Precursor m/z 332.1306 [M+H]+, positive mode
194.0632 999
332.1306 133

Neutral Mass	331.1242
Candidate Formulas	C10H17N7O6 (-2.1 ppm), C18H21NO3S (-2.7 ppm), C9H23FN5O3PS (-3.0 ppm), C16H15F2N5O (-3.5 ppm), C9H20F2N5O4P (+3.7 ppm); 28 CHNOPSFCl formulas within 5 ppm
Formula	C18H21NO3S
Fragments	194.0632 C10H12NOS+
Groups	ketone, methoxy, benzene ring, thiophene
Smiles	COc1cccc(C(=O)c2c(N)sc3c2CCC(C)C3)c1OC
Instrument	Orbitrap ID-X
Collision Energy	NCE 15
